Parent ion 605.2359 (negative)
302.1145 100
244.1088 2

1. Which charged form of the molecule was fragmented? [2M-H]-
2. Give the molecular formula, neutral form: C15H17N3O4
3. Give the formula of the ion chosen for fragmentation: C30H33N6O8-
4. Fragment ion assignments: 302.1145 C15H16N3O4-
5. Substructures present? carboxylic acid; amide; benzene ring; pyrazole
6. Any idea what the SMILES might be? c1cc(NC(=O)Cc2ccn(CC)n2)cc(OCC(=O)O)c1
7. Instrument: Bruker timsTOF Pro 2
8. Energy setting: 20 eV
9. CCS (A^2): 227.2
